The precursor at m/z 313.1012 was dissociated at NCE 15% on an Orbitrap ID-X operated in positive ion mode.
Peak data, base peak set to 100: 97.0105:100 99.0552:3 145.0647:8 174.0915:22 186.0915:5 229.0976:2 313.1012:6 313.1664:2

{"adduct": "[M+H-H2O]+", "neutral_mass": "330.1038", "precursor_ion": "C17H17N2O2S+", "fragments": "186.0915 C12H12NO+, 174.0915 C11H12NO+, 145.0647 C10H9O+, 97.0105 C5H5S+", "formula": "C17H18N2O3S", "rdbe": "10", "groups": "alcohol, urea, benzene ring, furan, thiophene", "smiles": "CC(O)(CNC(=O)NCc1cccs1)c1cc2ccccc2o1"}
